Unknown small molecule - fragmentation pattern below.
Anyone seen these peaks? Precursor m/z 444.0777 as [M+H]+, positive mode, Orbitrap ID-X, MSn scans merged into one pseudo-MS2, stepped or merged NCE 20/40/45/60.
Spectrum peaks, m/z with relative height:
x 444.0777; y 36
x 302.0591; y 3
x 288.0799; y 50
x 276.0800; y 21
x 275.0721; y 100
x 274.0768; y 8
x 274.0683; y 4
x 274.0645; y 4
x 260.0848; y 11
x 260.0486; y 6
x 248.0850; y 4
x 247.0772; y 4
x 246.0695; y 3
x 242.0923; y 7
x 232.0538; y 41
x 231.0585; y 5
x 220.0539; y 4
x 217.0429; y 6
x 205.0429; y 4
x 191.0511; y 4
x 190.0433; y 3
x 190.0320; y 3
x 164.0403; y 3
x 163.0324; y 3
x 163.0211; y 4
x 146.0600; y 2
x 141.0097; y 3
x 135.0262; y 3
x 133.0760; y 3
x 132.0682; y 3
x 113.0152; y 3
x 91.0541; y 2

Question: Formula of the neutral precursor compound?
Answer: C21H18ClN3O4S
Question: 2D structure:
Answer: c1(-c2nc(NC(=O)COc3ccc(Cl)cc3)sc2C)ccc2c(c1)NC(=O)C(C)O2
